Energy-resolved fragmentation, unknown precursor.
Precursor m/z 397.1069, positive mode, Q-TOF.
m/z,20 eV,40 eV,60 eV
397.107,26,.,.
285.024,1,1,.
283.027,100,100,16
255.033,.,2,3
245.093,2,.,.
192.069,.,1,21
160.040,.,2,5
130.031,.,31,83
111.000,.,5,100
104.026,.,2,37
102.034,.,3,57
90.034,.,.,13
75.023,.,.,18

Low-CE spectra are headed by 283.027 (C15H8ClN2O2+); high-CE spectra are headed by 111.000 (C6H4Cl+).
Name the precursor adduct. [M+H]+. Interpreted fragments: 283.027 C15H8ClN2O2+; 192.069 C13H8N2+; 111.000 C6H4Cl+; 102.034 C7H4N+; 90.034 C6H4N+; 75.023 C6H3+. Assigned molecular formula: C20H17ClN4O3. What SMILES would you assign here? CNC(=O)C1CN(C(=O)c2ccccc2-c2nc(-c3cccc(Cl)c3)no2)C1. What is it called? 1-{2-[3-(3-chlorophenyl)-1,2,4-oxadiazol-5-yl]benzoyl}-N-methylazetidine-3-carboxamide.
